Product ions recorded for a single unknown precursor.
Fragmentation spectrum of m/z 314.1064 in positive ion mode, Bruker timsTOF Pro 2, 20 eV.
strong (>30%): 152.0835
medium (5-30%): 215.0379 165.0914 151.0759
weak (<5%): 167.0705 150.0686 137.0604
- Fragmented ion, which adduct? [M+H]+
- Identify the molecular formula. C14H19NO5S
- Chemical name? N-cyclopropyl-2-(4,5-dimethoxy-2-methylbenzenesulfonyl)acetamide
- Best-matching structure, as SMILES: COc1cc(C)c(S(=O)(=O)CC(=O)NC2CC2)cc1OC
